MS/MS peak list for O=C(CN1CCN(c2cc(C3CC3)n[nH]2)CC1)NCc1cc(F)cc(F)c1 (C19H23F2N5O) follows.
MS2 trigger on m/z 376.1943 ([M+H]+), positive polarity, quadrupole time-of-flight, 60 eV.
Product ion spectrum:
DOMINANT (30-100%):
190.122, 175.099, 150.104, 162.104
INTERMEDIATE (5-30%):
134.072, 189.114, 127.036, 124.088, 82.066, 136.089, 122.072, 148.088, 120.058, 80.050, 205.146, 107.061, 146.072
MINOR (0-5%):
121.077, 174.103, 160.089
CCS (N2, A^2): 198.6
